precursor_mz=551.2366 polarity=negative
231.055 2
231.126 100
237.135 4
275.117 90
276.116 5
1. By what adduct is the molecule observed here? [2M-H]-
2. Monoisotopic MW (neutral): 276.1222
3. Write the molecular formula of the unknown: C13H16N4O3
4. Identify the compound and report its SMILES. C(CCCC)(NC(=O)c1cnc2cccnn12)C(=O)O
5. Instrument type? Bruker timsTOF Pro 2
6. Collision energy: 40 eV
7. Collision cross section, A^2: 225.1
